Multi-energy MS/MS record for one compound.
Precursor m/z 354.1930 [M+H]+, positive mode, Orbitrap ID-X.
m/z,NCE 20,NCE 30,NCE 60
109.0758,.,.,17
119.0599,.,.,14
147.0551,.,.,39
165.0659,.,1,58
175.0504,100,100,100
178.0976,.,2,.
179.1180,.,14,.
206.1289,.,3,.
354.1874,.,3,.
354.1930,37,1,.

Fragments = 175.0504 C9H7N2O2+; 147.0551 C8H7N2O+; 119.0599 C7H7N2+; 109.0758 C6H9N2+
Formula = C19H23N5O2
Smiles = CCn1cc(C2CCN(C(=O)c3ccc4[nH]c(=O)n(C)c4c3)CC2)cn1
